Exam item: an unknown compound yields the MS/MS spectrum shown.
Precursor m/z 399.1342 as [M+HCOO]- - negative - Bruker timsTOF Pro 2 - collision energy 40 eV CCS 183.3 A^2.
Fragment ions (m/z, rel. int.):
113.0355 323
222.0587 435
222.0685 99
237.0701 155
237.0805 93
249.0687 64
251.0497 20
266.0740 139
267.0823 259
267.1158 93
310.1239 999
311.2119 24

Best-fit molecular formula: C15H22N4O4S
Molecular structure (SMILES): CC(NC(N)=O)C(=O)N1CCc2c(cccc2S(=O)(=O)N(C)C)C1
